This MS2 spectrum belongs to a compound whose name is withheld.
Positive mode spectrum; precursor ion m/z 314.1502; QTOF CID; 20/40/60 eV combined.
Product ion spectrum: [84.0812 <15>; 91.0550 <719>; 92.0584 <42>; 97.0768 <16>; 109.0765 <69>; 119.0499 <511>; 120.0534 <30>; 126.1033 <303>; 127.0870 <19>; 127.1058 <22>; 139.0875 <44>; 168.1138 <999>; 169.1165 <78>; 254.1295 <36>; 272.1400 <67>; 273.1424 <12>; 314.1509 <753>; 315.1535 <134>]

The [M+H]+ assignment implies a neutral mass of 314.1502 - 1.0073 = 313.1429 Da.
Formula: C17H19N3O3, +0.9 ppm, RDBE 10 (one of 35 candidates at 10 ppm).
Annotated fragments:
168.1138 C8H14N3O+, loss of C9H6O2
126.1033 C6H12N3+, loss of C11H8O3
119.0499 C8H7O+, loss of C9H13N3O2
109.0765 C6H9N2+, loss of C11H11NO3
91.0550 C7H7+, loss of C10H13N3O3; benzyl/tropylium
Verdict: 1-(2,3-dihydro-1-benzofuran-3-carbonyl)-3-(5-methyl-1,2,4-oxadiazol-3-yl)piperidine, formula C17H19N3O3, SMILES Cc1nc(C2CCCN(C(=O)C3COc4ccccc43)C2)no1.
